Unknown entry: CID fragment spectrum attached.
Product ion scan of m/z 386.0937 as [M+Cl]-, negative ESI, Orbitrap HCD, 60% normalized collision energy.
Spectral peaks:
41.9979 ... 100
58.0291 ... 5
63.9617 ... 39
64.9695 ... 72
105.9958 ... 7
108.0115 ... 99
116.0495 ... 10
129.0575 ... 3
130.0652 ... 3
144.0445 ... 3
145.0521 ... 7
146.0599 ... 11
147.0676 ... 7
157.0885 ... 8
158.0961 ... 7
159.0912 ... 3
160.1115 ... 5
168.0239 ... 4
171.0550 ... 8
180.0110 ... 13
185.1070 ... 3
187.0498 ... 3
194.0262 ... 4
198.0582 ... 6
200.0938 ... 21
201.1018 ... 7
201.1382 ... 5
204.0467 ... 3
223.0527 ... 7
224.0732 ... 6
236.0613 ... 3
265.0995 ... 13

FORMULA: C16H21N3O4S
SMILES: N(CC)S(=O)(=O)c1cc(-c2c(CC)noc2NC(C)=O)ccc1C
NAME: N-{3-ETHYL-4-[3-(ETHYLSULFAMOYL)-4-METHYLPHENYL]-1,2-OXAZOL-5-YL}ACETAMIDE
